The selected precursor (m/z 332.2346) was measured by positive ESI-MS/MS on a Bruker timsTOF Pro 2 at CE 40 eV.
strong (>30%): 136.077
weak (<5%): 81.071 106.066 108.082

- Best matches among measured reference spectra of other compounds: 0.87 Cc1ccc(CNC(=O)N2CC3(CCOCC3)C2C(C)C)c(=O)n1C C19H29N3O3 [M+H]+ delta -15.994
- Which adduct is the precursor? [M+H]+
- Exact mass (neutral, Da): 331.2260
- What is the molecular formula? C19H29N3O2
- Report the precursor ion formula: C19H30N3O2+
- Which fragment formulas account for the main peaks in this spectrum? 136.077 C8H10NO+; 108.082 C7H10N+
- Translate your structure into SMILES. Cc1ccc(CNC(=O)NC2CCCCC23CCCC3)c(=O)n1C
